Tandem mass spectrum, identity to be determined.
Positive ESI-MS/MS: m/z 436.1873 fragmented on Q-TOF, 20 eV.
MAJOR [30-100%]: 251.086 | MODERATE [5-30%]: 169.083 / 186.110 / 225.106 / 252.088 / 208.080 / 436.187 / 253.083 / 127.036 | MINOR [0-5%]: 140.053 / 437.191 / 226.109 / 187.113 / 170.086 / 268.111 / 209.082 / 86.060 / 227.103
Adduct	[M+H]+
Precursor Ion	C22H28F2N3O2S+
Formula	C22H27F2N3O2S
Smiles	CCCC(NC(=O)NCCCC(=O)N1CCc2sccc2C1)c1ccc(F)cc1F
